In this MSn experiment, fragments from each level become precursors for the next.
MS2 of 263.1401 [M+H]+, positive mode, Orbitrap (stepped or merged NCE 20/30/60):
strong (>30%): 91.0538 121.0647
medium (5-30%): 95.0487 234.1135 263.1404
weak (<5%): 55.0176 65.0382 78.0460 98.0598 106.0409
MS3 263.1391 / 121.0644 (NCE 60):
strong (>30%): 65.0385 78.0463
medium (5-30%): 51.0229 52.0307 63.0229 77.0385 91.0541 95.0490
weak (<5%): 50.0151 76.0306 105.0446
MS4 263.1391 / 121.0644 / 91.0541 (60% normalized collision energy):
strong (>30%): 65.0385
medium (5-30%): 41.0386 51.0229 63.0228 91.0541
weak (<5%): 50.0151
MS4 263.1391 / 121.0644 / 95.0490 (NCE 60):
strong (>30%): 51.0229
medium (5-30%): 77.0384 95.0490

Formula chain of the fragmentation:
C14H19N2O3+, minus C6H10N2O2 gives C8H9O+, minus CH2O gives C7H7+
C14H19N2O3+, minus C6H10N2O2 gives C8H9O+, minus C2H2 gives C6H7O+
Q: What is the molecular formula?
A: C14H18N2O3
Q: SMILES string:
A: COc1cccc(CNC(=O)C2CCC(=O)NC2)c1
